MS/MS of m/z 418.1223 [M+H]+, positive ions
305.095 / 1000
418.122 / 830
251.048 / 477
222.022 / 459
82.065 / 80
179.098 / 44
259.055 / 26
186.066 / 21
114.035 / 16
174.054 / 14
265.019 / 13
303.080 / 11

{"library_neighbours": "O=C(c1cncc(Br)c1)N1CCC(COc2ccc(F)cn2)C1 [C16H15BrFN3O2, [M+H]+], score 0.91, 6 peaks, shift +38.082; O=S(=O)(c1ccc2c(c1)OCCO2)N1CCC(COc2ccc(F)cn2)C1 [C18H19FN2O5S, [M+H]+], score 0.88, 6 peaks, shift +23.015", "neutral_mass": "417.1159", "candidate_formulas": "C15H18ClF6N5 (-1.1 ppm), C22H21ClFNO4 (+1.7 ppm), C20H20FN3O4S (-2.0 ppm), C20H17F2N3O5 (+3.3 ppm); 100 CHNOPSFCl formulas within 5 ppm", "formula": "C20H20FN3O4S", "smiles": "Cc1nc(-c2ccc(S(=O)(=O)N3CCC(COc4ccc(F)cn4)C3)cc2)co1", "instrument": "Orbitrap ID-X", "collision_energy": "20% (normalized)"}
